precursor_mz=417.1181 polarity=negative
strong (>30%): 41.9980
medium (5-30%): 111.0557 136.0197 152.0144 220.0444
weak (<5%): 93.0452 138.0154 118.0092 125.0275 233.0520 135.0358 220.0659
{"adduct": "[M-H]-", "formula": "C20H17F3N4O3", "diagnostic_ions": "41.9980 = cyanate", "rdbe": "13", "groups": "methoxy, urea, benzene ring, pyrrolidine, aryl fluoride", "name": "2-[3-(2,4-difluorophenyl)-1,2,4-oxadiazol-5-yl]-N-(3-fluoro-4-methoxyphenyl)pyrrolidine-1-carboxamide", "smiles": "COc1ccc(NC(=O)N2CCCC2c2nc(-c3ccc(F)cc3F)no2)cc1F", "instrument": "Orbitrap ID-X", "collision_energy": "NCE 60%"}
